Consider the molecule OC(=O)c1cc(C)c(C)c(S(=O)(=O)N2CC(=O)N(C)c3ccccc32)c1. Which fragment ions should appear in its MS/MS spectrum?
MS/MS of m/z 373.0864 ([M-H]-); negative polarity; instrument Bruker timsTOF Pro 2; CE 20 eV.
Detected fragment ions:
{148.053, 31} C9H8O2-;{161.072, 43} C9H9N2O-;{168.026, 13} C8H8O2S-
{169.032, 12} C8H9O2S-;{212.014, 11};{213.023, 36} C9H9O4S-
{225.034, 45} C9H9N2O3S-;{329.097, 11} C17H17N2O3S-;{373.087, 100} C18H17N2O5S-
CCS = 178.2
